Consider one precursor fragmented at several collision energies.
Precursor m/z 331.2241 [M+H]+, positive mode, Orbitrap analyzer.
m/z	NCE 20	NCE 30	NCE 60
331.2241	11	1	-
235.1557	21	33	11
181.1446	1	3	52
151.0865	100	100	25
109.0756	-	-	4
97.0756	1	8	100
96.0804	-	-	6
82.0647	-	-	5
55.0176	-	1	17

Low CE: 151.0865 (C8H11N2O+) most intense. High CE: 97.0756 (C5H9N2+) most intense.
Question: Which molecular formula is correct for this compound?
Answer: C17H26N6O
Question: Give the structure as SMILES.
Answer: CCn1cnnc1C1CCN(C(=O)CCn2nc(C)cc2C)CC1
Question: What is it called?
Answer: 3-(3,5-DIMETHYL-1H-PYRAZOL-1-YL)-1-[4-(4-ETHYL-4H-1,2,4-TRIAZOL-3-YL)PIPERIDIN-1-YL]PROPAN-1-ONE
